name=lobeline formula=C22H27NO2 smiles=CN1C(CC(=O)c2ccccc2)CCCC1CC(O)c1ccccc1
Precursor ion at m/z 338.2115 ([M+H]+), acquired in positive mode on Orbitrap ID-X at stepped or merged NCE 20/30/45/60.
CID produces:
96.0805|100.0%,
98.0961|19.6%,
105.0332|31.4%,
200.1433|13.0%,
216.1383|42.9%,
218.1540|24.6%,
320.2008|9.9%,
338.2115|88.0%
